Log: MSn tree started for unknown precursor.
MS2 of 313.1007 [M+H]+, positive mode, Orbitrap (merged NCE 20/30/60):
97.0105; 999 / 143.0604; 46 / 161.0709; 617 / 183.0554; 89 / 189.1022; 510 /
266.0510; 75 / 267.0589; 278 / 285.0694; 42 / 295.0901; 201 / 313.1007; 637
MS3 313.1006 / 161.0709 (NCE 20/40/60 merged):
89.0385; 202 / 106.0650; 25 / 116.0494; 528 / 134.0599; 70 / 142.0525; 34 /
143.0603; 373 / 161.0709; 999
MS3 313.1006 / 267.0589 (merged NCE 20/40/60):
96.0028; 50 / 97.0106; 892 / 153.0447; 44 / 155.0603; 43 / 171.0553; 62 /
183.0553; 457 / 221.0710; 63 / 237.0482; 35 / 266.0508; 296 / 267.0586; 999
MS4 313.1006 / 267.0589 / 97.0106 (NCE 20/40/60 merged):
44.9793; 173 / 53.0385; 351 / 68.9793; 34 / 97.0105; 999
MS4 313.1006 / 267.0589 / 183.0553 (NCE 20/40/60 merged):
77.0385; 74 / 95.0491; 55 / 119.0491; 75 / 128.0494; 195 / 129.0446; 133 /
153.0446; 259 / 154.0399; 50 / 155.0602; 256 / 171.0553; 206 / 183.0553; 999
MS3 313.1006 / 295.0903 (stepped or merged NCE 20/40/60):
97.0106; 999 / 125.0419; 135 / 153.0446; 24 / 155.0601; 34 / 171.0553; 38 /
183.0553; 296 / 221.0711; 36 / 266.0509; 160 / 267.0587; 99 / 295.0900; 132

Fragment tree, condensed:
C17H17N2O2S+, minus C8H8OS gives C9H9N2O+
C17H17N2O2S+, minus C2H6O gives C15H11N2OS+, minus C10H6N2O gives C5H5S+
C17H17N2O2S+, minus C2H6O gives C15H11N2OS+, minus C4H4S gives C11H7N2O+
C17H17N2O2S+, minus H2O gives C17H15N2OS+
Formula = C17H16N2O2S
Smiles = CCOc1ccc2cccc(NC(=O)Cc3cccs3)c2n1
